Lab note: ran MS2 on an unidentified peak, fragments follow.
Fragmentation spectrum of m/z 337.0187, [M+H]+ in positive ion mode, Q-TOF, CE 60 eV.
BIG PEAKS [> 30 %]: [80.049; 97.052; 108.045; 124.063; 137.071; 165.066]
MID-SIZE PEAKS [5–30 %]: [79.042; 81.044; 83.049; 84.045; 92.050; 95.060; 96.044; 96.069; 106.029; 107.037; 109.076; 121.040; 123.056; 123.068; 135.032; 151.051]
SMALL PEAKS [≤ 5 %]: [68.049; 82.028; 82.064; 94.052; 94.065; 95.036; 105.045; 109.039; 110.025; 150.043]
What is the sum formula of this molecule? C14H13BrN2O3. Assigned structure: Cn1cc(NC(=O)COc2ccc(Br)cc2)ccc1=O. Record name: 2-(4-bromophenoxy)-N-(1-methyl-6-oxo-1,6-dihydropyridin-3-yl)acetamide.
